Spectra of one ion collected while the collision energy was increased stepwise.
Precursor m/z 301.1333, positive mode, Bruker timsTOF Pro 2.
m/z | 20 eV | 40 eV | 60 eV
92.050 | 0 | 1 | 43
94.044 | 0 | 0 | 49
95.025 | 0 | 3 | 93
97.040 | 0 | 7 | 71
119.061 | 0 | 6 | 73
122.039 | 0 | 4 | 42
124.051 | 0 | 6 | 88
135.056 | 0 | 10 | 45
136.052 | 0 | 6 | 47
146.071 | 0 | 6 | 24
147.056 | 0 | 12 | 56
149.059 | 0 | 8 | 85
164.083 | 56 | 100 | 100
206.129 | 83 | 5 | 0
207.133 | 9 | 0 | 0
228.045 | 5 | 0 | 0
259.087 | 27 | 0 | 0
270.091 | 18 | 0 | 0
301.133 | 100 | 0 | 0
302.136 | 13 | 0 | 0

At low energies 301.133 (C12H21N4O3S+) dominates the spectrum; 164.083 (C8H10N3O+) does so at high energies.
1. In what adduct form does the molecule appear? [M+H]+
2. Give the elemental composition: C12H20N4O3S
3. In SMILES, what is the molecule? CCCOc1nccnc1N1CCC(S(=O)(=O)NC)C1
